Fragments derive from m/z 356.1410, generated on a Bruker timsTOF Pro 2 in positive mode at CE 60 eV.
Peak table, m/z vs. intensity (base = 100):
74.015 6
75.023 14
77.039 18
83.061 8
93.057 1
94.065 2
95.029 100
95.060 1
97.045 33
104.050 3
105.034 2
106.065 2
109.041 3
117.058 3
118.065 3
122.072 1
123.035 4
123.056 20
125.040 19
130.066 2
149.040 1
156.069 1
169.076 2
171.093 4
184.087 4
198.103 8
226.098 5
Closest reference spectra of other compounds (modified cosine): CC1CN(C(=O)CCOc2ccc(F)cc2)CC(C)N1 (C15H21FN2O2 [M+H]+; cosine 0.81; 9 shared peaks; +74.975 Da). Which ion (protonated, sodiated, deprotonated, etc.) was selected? [M+H]+. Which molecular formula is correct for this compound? C19H18FN3O3. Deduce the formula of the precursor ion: C19H19FN3O3+. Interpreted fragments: 125.040 C7H6FO+; 97.045 C6H6F+; 95.029 C6H4F+. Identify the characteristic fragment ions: 77.039 = phenyl. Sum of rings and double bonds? 12. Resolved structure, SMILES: Cc1c(NC(=O)COc2ccc(F)cc2)c(=O)n(-c2ccccc2)n1C.
